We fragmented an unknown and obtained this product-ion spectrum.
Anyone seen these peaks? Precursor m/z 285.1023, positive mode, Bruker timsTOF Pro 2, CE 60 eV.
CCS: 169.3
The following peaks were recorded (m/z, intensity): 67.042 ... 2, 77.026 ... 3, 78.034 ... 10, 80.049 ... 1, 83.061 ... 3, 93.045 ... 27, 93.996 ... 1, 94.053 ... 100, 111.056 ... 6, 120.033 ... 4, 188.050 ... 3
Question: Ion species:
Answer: [M+H]+
Question: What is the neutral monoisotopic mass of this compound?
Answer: 284.0943
Question: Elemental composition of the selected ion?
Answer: C11H17N4O3S+
Question: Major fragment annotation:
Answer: 94.053 C5H6N2+, 93.045 C5H5N2+, 78.034 C5H4N+
Question: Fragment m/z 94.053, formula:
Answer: C5H6N2+
Question: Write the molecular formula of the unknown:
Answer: C11H16N4O3S
Question: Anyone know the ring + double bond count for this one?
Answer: 6
Question: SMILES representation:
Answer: CNS(=O)(=O)c1ccc(NC(=O)NC2CCC2)nc1
